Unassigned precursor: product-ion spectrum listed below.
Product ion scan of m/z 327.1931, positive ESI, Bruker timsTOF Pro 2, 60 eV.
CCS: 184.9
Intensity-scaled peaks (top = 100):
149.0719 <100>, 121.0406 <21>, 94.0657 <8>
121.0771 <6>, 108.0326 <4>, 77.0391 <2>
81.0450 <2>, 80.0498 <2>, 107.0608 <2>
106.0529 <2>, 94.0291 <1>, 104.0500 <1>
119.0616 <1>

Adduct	[M+H]+
Formula	C17H22N6O
Smiles	O=C(NCc1nnc(C2CC2)n1C1CC1)c1cnn2c1CCCC2
Name	N-[(4,5-dicyclopropyl-4H-1,2,4-triazol-3-yl)methyl]-4H,5H,6H,7H-pyrazolo[1,5-a]pyridine-3-carboxamide
